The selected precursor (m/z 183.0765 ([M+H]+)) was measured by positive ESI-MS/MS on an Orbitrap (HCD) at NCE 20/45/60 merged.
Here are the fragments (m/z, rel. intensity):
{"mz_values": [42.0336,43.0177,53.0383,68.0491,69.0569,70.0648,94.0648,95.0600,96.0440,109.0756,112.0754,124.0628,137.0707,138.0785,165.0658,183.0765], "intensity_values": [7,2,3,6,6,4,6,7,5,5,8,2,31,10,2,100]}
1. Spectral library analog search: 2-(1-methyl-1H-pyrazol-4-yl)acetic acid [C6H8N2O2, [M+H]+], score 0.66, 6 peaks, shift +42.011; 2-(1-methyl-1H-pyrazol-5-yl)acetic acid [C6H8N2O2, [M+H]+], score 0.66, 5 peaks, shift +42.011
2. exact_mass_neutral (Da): 182.0691
3. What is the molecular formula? C8H10N2O3
4. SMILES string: Cc1nc(=O)[nH]c(C)c1CC(=O)O
